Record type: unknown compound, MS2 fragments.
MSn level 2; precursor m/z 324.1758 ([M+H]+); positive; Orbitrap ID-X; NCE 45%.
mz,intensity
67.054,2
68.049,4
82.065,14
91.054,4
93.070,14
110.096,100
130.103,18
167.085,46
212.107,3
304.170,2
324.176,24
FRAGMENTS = 167.085 C13H11+, 130.103 C7H13FN+, 110.096 C7H12N+
DIAGNOSTIC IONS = 91.054 = benzyl/tropylium
FORMULA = C21H22FNO
GROUPS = amide, benzene ring, piperidine, pyrrolidine
SMILES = c1(-c2ccc(CC(=O)N3C4CCC3CC(F)C4)cc2)ccccc1
